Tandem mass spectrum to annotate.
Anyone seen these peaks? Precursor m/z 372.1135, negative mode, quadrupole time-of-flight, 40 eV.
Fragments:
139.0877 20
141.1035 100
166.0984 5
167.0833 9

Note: [M+HCOO]- assumed; M = 372.1135 - 44.9982 = 327.1153 Da.
Elemental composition C15H19ClFN3O2 (+1.0 ppm, RDBE 7), picked from 45 formulas within 10 ppm.
Explained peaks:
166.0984 C8H12N3O-, loss of C8H8ClFO3
141.1035 C7H13N2O-, loss of C9H7ClFNO3
139.0877 C7H11N2O-, loss of C9H9ClFNO3
Fragment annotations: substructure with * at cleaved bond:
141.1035 *NC1CCCC1C(=O)NC
139.0877 *NC1CCCC1C(=O)NC
This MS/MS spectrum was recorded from CNC(=O)C1CCCC1NC(=O)NCc1ccc(Cl)cc1F, which has the formula C15H19ClFN3O2.
